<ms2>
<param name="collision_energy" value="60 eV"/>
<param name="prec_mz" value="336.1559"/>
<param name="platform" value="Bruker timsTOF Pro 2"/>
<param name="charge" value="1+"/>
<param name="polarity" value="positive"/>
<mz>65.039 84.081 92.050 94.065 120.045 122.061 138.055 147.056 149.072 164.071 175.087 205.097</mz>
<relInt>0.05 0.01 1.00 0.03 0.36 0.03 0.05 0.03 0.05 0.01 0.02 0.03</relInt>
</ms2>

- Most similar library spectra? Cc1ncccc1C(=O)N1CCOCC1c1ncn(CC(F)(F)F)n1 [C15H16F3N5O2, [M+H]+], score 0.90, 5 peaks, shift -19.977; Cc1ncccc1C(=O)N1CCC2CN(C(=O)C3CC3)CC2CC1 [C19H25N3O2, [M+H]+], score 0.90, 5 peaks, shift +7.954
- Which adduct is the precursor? [M+H]+
- Suggest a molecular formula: C16H21N3O5
- Which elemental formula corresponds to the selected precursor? C16H22N3O5+
- Annotate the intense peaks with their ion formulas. 149.072 C8H9N2O+; 138.055 C7H8NO2+; 120.045 C7H6NO+; 92.050 C6H6N+; 65.039 C5H5+
- From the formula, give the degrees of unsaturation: 8
- Identify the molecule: 2-(N-{[4-(5-methylpyridine-3-carbonyl)morpholin-2-yl]methyl}acetamido)acetic acid
- Structure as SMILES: CC(=O)N(CC(=O)O)CC1CN(C(=O)c2cncc(C)c2)CCO1
